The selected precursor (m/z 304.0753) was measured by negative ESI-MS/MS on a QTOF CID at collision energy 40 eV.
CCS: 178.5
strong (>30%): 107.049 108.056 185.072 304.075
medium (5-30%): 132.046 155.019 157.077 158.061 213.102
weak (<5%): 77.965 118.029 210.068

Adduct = [M-H]-
Fragments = 155.019 C7H7O2S-, 108.056 C5H6N3-, 107.049 C7H7O-, 77.965 NO2S-
Formula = C14H15N3O3S
Name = N-(5-methylpyrazin-2-yl)-3,4-dihydro-2H-1-benzopyran-8-sulfonamide
Smiles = c1nc(C)cnc1NS(=O)(=O)c1cccc2c1OCCC2
